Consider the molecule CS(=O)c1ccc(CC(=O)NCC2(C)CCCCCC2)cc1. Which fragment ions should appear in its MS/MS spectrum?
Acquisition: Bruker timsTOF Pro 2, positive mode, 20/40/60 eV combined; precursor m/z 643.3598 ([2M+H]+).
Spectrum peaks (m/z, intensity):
Abundant [above 30% of base peak]: [322.184]
Less abundant [5-30%]: [307.160, 198.059]
